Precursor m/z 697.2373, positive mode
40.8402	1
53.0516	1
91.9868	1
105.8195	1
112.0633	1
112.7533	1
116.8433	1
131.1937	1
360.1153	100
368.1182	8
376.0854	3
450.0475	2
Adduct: [2M+Na]+
Neutral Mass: 337.1238
Formula: C16H17F2N3O3
Smiles: Fc1cc(F)ccc1Oc1cc(NC(=O)N(C)C(C)CO)ccn1
Instrument: Bruker timsTOF Pro 2
Collision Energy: 20/40/60 eV combined
Ccs: 250.5
